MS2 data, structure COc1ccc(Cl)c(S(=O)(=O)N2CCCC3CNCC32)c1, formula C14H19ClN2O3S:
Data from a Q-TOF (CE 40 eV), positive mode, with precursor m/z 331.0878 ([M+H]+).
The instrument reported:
77.039 11 C6H5+
80.050 20 C5H6N+
81.057 10 C5H7N+
81.070 10 C6H9+
82.066 30 C5H8N+
83.073 22 C5H9N+
84.081 37 C5H10N+
94.066 36 C6H8N+
95.073 55 C6H9N+
96.081 100 C6H10N+
108.081 29 C7H10N+
109.089 48 C7H11N+
110.096 24 C7H12N+
125.108 23 C7H13N2+
125.987 10 C6H3ClO+
126.115 16 C7H14N2+
141.010 65 C7H6ClO+
204.972 17 C7H6ClO3S+
314.062 34 C14H17ClNO3S+
331.088 17 C14H20ClN2O3S+
Collision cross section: 171.4
